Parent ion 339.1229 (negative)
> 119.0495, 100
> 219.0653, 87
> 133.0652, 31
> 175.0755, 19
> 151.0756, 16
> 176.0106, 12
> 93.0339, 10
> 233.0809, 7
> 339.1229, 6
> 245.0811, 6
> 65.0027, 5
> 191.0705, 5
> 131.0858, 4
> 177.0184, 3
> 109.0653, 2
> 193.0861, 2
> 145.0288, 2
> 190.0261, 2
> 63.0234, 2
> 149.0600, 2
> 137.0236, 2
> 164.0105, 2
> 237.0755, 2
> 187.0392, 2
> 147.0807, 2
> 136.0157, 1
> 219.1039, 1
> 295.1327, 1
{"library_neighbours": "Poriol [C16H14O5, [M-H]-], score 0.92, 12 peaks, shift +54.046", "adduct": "[M-H]-", "formula": "C20H20O5", "fragments": "219.0653 C12H11O4-; 133.0652 C9H9O-; 119.0495 C8H7O-", "class": "Phenylpropanoids and polyketides / Flavonoids", "groups": "ketone, phenol, benzene ring, prenyl", "name": "8-Prenylnaringenin", "smiles": "CC(C)=CCc1c(O)cc(O)c2c1OC(c1ccc(O)cc1)CC2=O", "reported_from": "Humulus lupulus, Sophora tomentosa, Sophora flavescens and others", "instrument": "Orbitrap ID-X", "collision_energy": "NCE 45"}
